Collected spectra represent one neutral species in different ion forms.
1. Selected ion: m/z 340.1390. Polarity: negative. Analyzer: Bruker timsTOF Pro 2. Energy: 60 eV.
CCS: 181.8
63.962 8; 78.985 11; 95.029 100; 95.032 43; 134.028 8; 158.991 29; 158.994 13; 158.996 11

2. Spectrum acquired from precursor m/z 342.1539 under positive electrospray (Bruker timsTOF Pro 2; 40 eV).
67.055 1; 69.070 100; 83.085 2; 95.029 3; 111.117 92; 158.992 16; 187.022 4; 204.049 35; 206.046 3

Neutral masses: 341.1463 from 340.1390 as [M-H]-, 341.1466 from 342.1539 as [M+H]+.
formula: C17H24FNO3S
fragments: from the [M-H]- precursor, 158.994 C6H4FO2S-, 134.028 C4H8NO2S-, 95.029 C6H4F-, 78.985 CH3O2S-, 63.962 O2S-
smiles: CC1(C)CCC(C(=O)NCCS(=O)(=O)c2ccc(F)cc2)CC1
